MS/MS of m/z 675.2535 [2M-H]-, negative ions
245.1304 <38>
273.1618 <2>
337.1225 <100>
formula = C16H22N2O4S
fragments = 337.1225 C16H21N2O4S-; 245.1304 C14H17N2O2-
smiles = Cc1ccc(C(=O)N2CCCC(N3CCCS3(=O)=O)C2)cc1O
instrument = Bruker timsTOF Pro 2
collision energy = 60 eV
ccs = 260.9
